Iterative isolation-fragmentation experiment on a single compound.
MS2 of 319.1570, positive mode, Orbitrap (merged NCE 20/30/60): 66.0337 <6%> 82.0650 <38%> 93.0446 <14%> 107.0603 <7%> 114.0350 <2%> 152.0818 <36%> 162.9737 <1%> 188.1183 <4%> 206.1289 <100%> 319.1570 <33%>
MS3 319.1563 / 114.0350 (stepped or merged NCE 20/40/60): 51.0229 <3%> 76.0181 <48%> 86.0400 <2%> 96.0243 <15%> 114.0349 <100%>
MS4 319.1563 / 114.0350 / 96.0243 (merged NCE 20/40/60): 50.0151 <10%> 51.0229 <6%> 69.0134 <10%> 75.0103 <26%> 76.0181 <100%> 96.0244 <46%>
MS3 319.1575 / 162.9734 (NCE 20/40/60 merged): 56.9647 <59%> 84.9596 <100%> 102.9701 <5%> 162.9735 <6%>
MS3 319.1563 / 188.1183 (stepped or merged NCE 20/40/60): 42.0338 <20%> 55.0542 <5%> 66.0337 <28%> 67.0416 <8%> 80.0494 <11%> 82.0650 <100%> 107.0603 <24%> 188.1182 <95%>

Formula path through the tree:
C16H20FN4O2+, minus C11H15N3O gives C5H5FNO+, minus H2O gives C5H3FN+
C16H20FN4O2+, minus C5H6FNO2 gives C11H14N3+
Give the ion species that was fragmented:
[M+H]+
Based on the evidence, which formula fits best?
C16H19FN4O2
Please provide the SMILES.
Cc1cc(N2CCC(Oc3ncccc3F)CC2)nc(CO)n1
